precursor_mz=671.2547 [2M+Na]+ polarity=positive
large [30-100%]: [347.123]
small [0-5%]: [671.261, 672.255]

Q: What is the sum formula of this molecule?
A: C16H16N6O2
Q: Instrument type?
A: Bruker timsTOF Pro 2
Q: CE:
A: 20 eV
Q: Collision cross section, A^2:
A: 246.8
